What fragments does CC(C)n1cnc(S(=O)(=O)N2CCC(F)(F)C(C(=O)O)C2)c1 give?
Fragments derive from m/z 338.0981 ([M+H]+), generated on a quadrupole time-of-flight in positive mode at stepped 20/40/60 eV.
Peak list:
x = [338.099, 320.089, 318.093, 300.082, 258.035, 202.065, 191.049, 173.039, 160.018, 149.002, 130.992, 128.051, 109.077, 99.025]
I = [100, 8, 4, 16, 5, 9, 10, 33, 3, 3, 23, 3, 3, 3]
assignment = ["C12H18F2N3O4S+", "C12H16F2N3O3S+", "C12H17FN3O4S+", "", "", "", "", "", "", "", "", "", "", "C5H4FO+"]
CCS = 169.6
